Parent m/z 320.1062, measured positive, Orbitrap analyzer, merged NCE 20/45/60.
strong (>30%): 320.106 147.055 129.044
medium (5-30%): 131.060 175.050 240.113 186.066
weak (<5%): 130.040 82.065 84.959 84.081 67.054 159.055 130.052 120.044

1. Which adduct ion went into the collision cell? [M+H]+
2. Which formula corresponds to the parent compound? C15H17N3O3S
3. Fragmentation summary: 240.113 C14H14N3O+; 131.060 C8H7N2+; 129.044 C8H5N2+
4. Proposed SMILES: CS(=O)(=O)C1CCN(C(=O)c2cnc3ccccc3n2)CC1
5. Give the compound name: 2-(4-methanesulfonylpiperidine-1-carbonyl)quinoxaline
